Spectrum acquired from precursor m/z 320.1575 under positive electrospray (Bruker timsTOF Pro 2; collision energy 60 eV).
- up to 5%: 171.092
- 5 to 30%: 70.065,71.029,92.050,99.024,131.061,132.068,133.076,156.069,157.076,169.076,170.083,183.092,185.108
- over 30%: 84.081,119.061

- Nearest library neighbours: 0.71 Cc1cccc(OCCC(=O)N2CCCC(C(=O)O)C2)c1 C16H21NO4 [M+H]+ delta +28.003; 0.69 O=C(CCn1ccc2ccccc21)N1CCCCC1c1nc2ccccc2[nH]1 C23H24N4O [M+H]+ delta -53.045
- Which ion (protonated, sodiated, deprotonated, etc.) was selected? [M+H]+
- what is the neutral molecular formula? C17H19F2N3O
- What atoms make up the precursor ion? C17H20F2N3O+
- What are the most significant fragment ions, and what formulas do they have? 157.076 C10H9N2+; 119.061 C7H7N2+; 84.081 C5H10N+
- Substructures: amide, benzene ring, piperidine, imidazole
- Canonical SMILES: C1CCCN(C(=O)C2C(C)C2(F)F)C1c1nc2ccccc2[nH]1
- Any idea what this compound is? rac-2-{1-[(1R,3S)-2,2-difluoro-3-methylcyclopropanecarbonyl]piperidin-2-yl}-1H-1,3-benzodiazole
